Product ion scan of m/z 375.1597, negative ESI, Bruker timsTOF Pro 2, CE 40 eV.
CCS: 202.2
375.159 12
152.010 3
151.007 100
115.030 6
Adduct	[M-H]-
Neutral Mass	376.1666
Formula	C19H25ClN4O2
Groups	amide; benzene ring; piperidine; pyrazole; aryl chloride
Smiles	CCC(CC)C(=O)N1CCC(NC(=O)c2n[nH]c3ccc(Cl)cc23)CC1
Name	5-chloro-N-[1-(2-ethylbutanoyl)piperidin-4-yl]-1H-indazole-3-carboxamide
